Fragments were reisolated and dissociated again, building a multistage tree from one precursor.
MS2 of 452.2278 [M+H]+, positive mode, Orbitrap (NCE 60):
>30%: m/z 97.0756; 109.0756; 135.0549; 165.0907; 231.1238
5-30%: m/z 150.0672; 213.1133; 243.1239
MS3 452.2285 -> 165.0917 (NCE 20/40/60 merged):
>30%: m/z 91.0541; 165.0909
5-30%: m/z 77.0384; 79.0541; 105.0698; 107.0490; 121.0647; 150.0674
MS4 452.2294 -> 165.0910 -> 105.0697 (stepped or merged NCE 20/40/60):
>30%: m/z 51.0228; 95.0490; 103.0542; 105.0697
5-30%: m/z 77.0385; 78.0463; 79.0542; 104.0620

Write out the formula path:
C24H30N5O4+ -(C14H17N5O2)-> C10H13O2+ -(C2H4O2)-> C8H9+
1. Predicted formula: C24H29N5O4
2. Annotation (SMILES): COc1ccc(CCNC(=O)Cn2c(-n3nc(C)cc3C)nc3c(c2=O)CCC3)cc1OC
